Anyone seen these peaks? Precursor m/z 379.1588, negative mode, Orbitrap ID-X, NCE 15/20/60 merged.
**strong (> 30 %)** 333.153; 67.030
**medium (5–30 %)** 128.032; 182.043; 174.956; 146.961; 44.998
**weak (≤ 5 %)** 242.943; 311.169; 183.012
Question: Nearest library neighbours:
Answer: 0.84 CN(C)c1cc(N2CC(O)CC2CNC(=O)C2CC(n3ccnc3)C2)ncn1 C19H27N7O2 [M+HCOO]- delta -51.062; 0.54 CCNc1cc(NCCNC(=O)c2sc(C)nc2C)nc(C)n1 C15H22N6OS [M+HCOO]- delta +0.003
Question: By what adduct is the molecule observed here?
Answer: [M+HCOO]-
Question: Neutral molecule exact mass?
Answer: 334.1605
Question: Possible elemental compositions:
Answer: C17H20F2N4O (+0.2 ppm), C19H26O3S (+1.0 ppm), C15H25F2N2O2P (-4.7 ppm); 20 CHNOPSFCl formulas within 5 ppm
Question: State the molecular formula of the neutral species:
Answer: C17H20F2N4O
Question: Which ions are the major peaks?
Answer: 333.153 C17H19F2N4O-; 128.032 C6H4F2N-; 67.030 C3H3N2-
Question: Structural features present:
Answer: amide, tertiary amine, benzene ring, piperidine, pyrazole, aryl fluoride
Question: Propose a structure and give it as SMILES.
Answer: CC(C(=O)Nc1ccc(F)c(F)c1)N1CCCC(n2cccn2)C1
